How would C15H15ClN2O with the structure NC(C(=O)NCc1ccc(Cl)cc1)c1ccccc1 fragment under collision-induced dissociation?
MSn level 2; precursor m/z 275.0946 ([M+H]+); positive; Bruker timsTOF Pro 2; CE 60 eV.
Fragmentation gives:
+++ (over 30%): 125.0156 [C7H6Cl+],165.0701. ++ (5 to 30%): 79.0544 [C6H7+],89.0378 [C7H5+],91.0539 [C7H7+],99.0001,106.0652 [C7H8N+].
Ion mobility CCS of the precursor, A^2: 169.4
